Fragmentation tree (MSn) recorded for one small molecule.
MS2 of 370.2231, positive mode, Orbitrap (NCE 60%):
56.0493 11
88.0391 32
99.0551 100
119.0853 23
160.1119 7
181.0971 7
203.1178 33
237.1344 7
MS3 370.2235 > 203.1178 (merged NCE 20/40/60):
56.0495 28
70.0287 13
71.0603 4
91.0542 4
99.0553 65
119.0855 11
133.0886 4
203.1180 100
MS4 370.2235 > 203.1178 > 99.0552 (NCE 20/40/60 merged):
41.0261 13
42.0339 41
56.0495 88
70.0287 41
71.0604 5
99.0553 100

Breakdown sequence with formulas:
C20H28N5O2+ -(C8H13N3O)-> C12H15N2O+ -(C8H8)-> C4H7N2O+
Adduct	[M+H]+
Formula	C20H27N5O2
Smiles	Cc1noc(C2CCCN(C(=O)NCCN3CCc4ccccc4C3)C2)n1
